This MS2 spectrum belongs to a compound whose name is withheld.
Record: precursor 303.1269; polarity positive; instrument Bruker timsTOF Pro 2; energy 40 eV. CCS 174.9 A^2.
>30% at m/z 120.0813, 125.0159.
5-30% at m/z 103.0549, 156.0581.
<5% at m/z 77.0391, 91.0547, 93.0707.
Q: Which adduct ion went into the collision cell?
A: [M+H]+
Q: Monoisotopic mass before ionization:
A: 302.1186
Q: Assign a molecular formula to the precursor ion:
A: C17H20ClN2O+
Q: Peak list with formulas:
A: 156.0581 C8H11ClN+; 125.0159 C7H6Cl+; 120.0813 C8H10N+; 103.0549 C8H7+; 93.0707 C7H9+
Q: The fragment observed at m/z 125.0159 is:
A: C7H6Cl+
Q: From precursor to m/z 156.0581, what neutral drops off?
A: C9H9NO
Q: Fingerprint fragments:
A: 125.0159 = chlorobenzyl; 120.0813 = phenylalanine immonium; 91.0547 = benzyl/tropylium; 77.0391 = phenyl
Q: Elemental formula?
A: C17H19ClN2O
Q: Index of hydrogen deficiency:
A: 9
Q: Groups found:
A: amide, primary amine, benzene ring, aryl chloride
Q: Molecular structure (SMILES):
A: c1(Cl)cccc(CN(C)C(=O)C(N)Cc2ccccc2)c1
Q: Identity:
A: (2S)-2-amino-N-[(3-chlorophenyl)methyl]-N-methyl-3-phenylpropanamide
